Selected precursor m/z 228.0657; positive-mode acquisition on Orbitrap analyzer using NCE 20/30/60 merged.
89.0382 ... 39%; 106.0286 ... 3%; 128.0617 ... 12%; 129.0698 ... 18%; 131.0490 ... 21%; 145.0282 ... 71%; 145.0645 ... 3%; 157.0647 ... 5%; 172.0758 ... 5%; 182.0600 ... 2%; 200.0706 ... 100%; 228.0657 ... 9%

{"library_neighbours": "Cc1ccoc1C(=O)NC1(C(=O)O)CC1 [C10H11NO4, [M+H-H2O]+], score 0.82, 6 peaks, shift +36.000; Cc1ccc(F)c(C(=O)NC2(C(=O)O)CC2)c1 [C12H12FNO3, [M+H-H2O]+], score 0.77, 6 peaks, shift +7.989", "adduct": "[M+H-H2O]+", "candidate_formulas": "C5H13ClFN5O3 (-0.4 ppm), C13H11NO4 (+0.7 ppm), C10H12FNO5 (-3.9 ppm); 10 CHNOPSFCl formulas within 5 ppm", "formula": "C13H11NO4", "fragments": "200.0706 C12H10NO2+; 145.0282 C9H5O2+; 89.0382 C7H5+", "smiles": "O=C(NC1(C(=O)O)CC1)c1cc2ccccc2o1"}
